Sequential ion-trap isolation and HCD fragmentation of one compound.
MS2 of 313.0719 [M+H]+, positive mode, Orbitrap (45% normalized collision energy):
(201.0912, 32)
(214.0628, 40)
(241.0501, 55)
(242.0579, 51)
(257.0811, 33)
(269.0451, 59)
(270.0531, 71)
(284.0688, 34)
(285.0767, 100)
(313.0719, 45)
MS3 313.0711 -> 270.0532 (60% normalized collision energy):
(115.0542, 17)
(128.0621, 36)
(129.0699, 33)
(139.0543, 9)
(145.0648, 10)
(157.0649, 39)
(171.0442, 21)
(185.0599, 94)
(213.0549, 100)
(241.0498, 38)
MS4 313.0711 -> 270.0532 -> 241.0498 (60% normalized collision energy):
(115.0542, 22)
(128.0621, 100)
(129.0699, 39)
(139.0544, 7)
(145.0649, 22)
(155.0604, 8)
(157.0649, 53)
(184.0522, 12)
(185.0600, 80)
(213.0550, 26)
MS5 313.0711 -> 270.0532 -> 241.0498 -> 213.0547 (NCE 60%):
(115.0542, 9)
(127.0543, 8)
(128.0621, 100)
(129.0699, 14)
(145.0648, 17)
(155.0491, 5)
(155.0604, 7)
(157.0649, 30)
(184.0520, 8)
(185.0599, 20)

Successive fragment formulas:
C17H13O6+ -(C2H3O)-> C15H10O5+ -(CHO)-> C14H9O4+ -(CO)-> C13H9O3+
Molecular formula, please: C17H12O6
Assigned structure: COc1cc2c(c3oc(=O)c4c(c13)CCC4=O)C1C=COC1O2
State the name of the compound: AFLATOXIN B1
